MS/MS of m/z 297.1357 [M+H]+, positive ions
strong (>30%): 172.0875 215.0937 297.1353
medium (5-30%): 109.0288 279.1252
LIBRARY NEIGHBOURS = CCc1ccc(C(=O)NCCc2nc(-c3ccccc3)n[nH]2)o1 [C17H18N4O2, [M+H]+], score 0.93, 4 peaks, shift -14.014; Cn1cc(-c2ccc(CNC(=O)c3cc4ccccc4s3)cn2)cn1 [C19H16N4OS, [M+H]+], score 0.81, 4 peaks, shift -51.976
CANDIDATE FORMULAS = C16H16N4O2 (+3.7 ppm), C12H21FO7 (+4.4 ppm), C16H24OS2 (+5.3 ppm); 30 CHNOPSFCl formulas within 10 ppm
FORMULA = C16H16N4O2
GROUPS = amide, benzene ring, furan
SMILES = Cc1ccoc1C(=O)NCCc1nc(-c2ccccc2)n[nH]1
INSTRUMENT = Bruker timsTOF Pro 2
COLLISION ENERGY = 20 eV
CCS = 168.7
